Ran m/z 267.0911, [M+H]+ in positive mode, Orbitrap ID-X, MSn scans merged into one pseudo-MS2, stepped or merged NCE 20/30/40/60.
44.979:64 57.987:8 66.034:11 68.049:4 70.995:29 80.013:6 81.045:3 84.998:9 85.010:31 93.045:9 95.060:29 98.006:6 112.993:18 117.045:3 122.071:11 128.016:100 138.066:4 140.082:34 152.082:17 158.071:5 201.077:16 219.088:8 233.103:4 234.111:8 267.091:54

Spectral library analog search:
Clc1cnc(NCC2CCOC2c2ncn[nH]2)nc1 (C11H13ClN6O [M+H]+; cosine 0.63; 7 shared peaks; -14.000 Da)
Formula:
C11H14N4O2S
Formula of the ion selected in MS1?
C11H15N4O2S+
Fragment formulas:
152.082 C7H10N3O+, 140.082 C6H10N3O+, 128.016 C5H6NOS+, 122.071 C6H8N3+, 112.993 C4H3NOS+, 95.060 C5H7N2+, 93.045 C5H5N2+, 84.998 C3H3NS+
Proposed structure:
COc1cc(CN(C)c2nccc(CO)n2)sn1
